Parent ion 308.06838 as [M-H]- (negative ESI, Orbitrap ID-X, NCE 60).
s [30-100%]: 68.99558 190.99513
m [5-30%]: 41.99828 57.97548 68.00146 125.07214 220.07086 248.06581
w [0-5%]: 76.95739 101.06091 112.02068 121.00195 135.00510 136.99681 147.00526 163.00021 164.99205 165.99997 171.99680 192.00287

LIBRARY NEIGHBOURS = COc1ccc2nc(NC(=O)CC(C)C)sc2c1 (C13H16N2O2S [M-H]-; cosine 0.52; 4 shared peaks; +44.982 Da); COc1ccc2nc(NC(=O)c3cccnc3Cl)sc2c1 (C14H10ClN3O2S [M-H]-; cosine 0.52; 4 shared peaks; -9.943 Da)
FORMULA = C11H14F3N3O2S
SMILES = CC(C)(C)C(=O)NC1(C(F)(F)F)N=C2SCCN2C1=O
